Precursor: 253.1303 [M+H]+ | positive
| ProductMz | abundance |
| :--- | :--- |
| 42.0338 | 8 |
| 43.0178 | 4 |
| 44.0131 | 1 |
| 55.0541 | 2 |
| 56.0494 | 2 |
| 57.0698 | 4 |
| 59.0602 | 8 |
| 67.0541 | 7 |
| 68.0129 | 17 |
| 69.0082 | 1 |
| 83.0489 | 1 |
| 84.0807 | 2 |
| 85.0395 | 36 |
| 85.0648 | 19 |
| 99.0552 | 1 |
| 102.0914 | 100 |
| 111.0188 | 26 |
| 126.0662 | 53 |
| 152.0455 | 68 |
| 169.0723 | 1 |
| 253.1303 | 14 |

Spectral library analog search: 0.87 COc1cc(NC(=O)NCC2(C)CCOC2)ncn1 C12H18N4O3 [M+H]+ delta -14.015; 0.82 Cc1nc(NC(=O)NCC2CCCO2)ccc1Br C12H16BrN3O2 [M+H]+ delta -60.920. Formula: C11H16N4O3. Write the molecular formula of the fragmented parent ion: C11H17N4O3+. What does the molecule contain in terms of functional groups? methoxy; urea; pyrimidine. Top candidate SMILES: COc1cc(NC(=O)NCC2CCCO2)ncn1. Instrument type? Orbitrap ID-X, MSn scans merged into one pseudo-MS2. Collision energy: NCE 20/30/40/60 merged.
